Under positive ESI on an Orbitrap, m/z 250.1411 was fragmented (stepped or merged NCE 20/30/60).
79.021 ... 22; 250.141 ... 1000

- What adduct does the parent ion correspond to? [M+Na]+
- Which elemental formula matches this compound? C12H21NO3
